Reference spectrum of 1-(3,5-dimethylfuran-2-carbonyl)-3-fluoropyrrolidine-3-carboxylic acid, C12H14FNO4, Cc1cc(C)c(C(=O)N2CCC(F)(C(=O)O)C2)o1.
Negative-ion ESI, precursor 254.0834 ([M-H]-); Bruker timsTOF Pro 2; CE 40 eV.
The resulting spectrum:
	m/z 93.0343 intensidad 19
	m/z 94.0297 intensidad 4
	m/z 95.0498 intensidad 100
	m/z 138.0560 intensidad 7
	m/z 190.0866 intensidad 6
